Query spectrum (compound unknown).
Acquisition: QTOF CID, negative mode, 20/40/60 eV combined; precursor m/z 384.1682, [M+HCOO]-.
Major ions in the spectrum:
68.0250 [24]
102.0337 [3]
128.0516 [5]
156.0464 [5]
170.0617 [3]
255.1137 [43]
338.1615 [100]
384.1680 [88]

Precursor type [M+HCOO]-; M(neutral) = 384.1682 - 44.9982 = 339.1700 Da.
Taking C18H21N5O2 from the 34 candidates at 10 ppm (+1.4 ppm error, RDBE 11).
Formulas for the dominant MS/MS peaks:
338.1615 C18H20N5O2-, loss of formic acid from the adduct (CH2O2)
255.1137 C15H15N2O2-, loss of C4H7N3O2
156.0464 C10H6NO-, loss of C9H16N4O3
128.0516 C9H6N-, loss of C10H16N4O4
68.0250 C2H2N3-, loss of C17H20N2O4
Cleaved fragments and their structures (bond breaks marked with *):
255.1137 *C1(O)CCCN(C(=O)CCc2ccc(C#N)cc2)C1
156.0464 *C(=O)CCc1ccc(C#N)cc1
128.0516 *CCc1ccc(C#N)cc1
68.0250 *n1ccnn1
Match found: C18H21N5O2 / N#Cc1ccc(CCC(=O)N2CCCC(O)(Cn3ccnn3)C2)cc1
